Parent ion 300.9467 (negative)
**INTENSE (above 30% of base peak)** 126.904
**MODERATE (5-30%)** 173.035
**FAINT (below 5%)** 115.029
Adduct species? [M-H]-. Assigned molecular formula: C9H7IN2O2. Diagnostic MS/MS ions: 126.904 = iodide. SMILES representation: COC(=O)c1cccc2n[nH]c(I)c12. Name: Methyl 3-iodo-1H-indazole-4-carboxylate. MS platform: Orbitrap ID-X. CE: 60% (normalized).
